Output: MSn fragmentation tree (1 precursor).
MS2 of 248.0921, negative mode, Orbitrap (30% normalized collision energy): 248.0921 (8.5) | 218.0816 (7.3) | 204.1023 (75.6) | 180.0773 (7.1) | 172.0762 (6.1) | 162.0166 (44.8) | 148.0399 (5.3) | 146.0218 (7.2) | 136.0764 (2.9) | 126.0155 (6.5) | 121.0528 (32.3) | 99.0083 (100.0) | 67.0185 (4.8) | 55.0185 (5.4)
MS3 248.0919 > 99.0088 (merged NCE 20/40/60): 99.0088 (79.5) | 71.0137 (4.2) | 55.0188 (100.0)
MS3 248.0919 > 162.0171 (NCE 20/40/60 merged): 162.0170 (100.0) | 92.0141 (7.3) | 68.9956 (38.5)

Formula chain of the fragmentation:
C13H14NO4- -(C9H11NO)-> C4H3O3-
Question: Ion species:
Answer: [M-H]-
Question: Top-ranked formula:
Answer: C13H15NO4
Question: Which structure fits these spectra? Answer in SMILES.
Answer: COc1ccc(C)cc1N1CC(C(=O)O)CC1=O
